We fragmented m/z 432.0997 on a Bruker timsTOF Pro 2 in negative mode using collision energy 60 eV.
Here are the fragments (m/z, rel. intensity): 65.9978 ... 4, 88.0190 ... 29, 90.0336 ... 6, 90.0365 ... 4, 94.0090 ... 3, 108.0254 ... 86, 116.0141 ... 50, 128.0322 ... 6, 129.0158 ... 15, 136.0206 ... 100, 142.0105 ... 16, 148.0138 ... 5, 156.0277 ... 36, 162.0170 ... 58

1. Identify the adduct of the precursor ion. [M-H]-
2. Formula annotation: C21H18F3N3O2S
3. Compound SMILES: O=C(Cn1cccc(C(F)(F)F)c1=O)NC1CCCc2nc(-c3ccccc3)sc21
